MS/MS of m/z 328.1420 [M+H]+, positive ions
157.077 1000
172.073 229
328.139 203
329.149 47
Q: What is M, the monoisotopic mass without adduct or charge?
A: 327.1331
Q: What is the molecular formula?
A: C16H17N5O3
Q: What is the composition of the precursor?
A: C16H18N5O3+
Q: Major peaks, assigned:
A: 172.073 C6H10N3O3+, 157.077 C10H9N2+
Q: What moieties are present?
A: amide; imide; urea; benzene ring; pyrazole
Q: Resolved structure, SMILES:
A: CN(Cc1cc(-c2ccccc2)[nH]n1)C(=O)CN1C(=O)CNC1=O
Q: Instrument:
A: Bruker timsTOF Pro 2
Q: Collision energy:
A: 20 eV
Q: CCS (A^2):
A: 179.2
